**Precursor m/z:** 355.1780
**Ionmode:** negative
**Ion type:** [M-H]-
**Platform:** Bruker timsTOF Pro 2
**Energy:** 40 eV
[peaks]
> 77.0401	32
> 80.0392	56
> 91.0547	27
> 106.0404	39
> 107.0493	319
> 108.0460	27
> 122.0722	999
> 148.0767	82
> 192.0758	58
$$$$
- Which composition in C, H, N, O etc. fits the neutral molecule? C19H24N4O3
- Annotated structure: CCN(Cc1ccccc1)C(=O)C1CCC(C(=O)O)N1c1cnn(C)c1
